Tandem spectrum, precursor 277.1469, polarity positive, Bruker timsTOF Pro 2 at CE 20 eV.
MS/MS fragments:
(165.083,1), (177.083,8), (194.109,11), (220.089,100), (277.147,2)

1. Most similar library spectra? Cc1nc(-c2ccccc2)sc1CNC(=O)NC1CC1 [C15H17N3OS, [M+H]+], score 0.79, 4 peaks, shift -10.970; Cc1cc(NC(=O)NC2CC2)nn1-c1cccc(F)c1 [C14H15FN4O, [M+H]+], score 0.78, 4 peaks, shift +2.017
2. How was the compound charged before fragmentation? [M+H]+
3. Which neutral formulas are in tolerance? C12H22FN2O2P (-2.4 ppm), C14H17FN4O (+3.6 ppm), C14H20N4S (-4.5 ppm); 16 CHNOPSFCl formulas within 10 ppm
4. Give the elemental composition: C14H17FN4O
5. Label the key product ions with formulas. 220.089 C11H11FN3O+; 194.109 C10H13FN3+; 177.083 C10H10FN2+
6. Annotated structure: Cn1c(CCNC(=O)NC2CC2)nc2c(F)cccc21
